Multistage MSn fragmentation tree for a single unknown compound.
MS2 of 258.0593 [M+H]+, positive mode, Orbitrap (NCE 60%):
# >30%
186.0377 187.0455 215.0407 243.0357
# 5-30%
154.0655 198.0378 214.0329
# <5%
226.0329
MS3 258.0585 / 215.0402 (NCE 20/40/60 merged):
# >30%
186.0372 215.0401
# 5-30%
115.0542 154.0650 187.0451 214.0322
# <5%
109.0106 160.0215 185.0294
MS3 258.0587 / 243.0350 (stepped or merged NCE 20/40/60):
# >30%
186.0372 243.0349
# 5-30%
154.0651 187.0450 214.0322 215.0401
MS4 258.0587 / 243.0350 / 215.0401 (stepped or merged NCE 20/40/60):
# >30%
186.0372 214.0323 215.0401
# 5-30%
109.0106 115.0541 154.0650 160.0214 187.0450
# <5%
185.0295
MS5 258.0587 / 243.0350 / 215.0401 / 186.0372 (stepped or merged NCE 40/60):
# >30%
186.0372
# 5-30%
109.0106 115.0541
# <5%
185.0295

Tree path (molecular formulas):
C14H12NO2S+, minus C2H3O gives C12H9NOS+
C14H12NO2S+, minus CH3 gives C13H9NO2S+, minus CO gives C12H9NOS+, minus CHO gives C11H8NS+
Q: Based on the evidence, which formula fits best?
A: C14H11NO2S
Q: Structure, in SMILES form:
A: COc1cc(-c2nc3ccccc3s2)ccc1O
